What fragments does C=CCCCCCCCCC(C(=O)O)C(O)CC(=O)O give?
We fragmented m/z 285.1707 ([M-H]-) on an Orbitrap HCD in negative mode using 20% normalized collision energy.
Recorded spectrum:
Abundant (>30%) at m/z 223.170.
Less abundant (5-30%) at m/z 285.170,197.154,181.160,87.009,43.019.
Low abundance (<5%) at m/z 41.003.
